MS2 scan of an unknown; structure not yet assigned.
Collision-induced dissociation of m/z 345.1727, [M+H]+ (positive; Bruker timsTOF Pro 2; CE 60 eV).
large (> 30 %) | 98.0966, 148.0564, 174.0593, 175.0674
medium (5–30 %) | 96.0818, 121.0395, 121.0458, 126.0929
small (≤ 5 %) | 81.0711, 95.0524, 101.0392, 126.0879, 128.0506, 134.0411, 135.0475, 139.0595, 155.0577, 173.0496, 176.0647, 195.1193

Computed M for [M+H]+: 345.1727 - 1.0073 = 344.1654
54 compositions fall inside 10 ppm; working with C18H21FN4O2 (+1.7 ppm; RDBE 10).
Fragment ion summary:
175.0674 C10H8FN2+, loss of C8H14N2O2
174.0593 C10H7FN2+, loss of C8H15N2O2
148.0564 C9H7FN+, loss of C9H15N3O2
134.0411 C8H5FN+, loss of C10H17N3O2
126.0929 C7H12NO+, loss of C11H10FN3O
121.0395 C6H5N2O+, loss of C12H17FN2O
98.0966 C6H12N+, loss of C12H10FN3O2
96.0818 C6H10N+, loss of C12H12FN3O2
81.0711 C6H9+, loss of C12H13FN4O2
Spectrum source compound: O=C(CN1CCCCCC1=O)NC(c1ccc(F)cc1)c1ncc[nH]1, C18H21FN4O2.
